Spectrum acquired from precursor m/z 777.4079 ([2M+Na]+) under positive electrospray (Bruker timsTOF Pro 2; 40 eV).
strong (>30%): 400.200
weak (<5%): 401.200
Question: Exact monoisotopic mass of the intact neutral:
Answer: 377.2103
Question: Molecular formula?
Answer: C23H27N3O2
Question: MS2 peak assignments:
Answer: 400.200 C23H27N3NaO2+
